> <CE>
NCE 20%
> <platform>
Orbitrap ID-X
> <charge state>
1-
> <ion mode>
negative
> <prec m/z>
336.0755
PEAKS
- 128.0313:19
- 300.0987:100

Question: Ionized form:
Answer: [M+Cl]-
Question: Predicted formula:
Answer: C13H17F2N3OS
Question: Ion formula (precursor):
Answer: C13H17ClF2N3OS-
Question: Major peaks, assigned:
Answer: 300.0987 C13H16F2N3OS-; 128.0313 C6H4F2N-
Question: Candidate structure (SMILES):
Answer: Fc1cc(F)cc(NC(=S)NCCN2CCOCC2)c1
